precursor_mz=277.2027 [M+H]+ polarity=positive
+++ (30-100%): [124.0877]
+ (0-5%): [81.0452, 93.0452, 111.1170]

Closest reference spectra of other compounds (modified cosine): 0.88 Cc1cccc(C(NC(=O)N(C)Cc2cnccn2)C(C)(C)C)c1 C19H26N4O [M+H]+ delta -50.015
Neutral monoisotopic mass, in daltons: 276.1950
Empirical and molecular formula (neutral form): C15H24N4O
What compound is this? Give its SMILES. N(C(=O)N(C)Cc1cnccn1)C1C(C)CCCC1C
MS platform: Bruker timsTOF Pro 2
Which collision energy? 20 eV
CCS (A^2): 166.1
